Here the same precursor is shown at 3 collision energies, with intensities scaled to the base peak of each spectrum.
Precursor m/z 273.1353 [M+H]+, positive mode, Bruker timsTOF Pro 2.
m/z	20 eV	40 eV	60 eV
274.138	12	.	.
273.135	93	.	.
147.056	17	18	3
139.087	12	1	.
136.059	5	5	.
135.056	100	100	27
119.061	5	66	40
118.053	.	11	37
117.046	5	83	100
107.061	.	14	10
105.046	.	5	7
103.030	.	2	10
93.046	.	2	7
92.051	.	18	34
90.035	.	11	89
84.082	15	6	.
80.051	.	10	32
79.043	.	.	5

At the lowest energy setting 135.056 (C7H7N2O+) is the base peak; at the highest, 117.046 (C7H5N2+) is.
1. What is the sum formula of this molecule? C14H16N4O2
2. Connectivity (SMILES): Cc1ccn(Cc2noc(CC(C)C)n2)c(=O)c1C#N
